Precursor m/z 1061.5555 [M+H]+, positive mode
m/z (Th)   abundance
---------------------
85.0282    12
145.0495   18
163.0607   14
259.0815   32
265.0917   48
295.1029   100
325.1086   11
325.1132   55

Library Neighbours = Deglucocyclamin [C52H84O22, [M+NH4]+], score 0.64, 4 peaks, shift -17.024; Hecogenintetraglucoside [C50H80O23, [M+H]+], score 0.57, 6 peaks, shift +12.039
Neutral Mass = 1060.5454
Formula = C52H84O22
Class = Lipids and lipid-like molecules > Prenol lipids > Terpene glycosides
Np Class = Terpenoids > Triterpenoids
Smiles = CC1(C)CCC2(C(=O)O)C(O)CC3(C)C(=CCC4C5(C)CCC(OC6OC(COC7OCC(O)C(O)C7OC7OCC(O)C(O)C7O)C(O)C(O)C6OC6OC(CO)C(O)C(O)C6O)C(C)(C)C5CCC43C)C2C1
Main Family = Fabaceae
Instrument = Orbitrap ID-X
Collision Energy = merged NCE 15/20/60
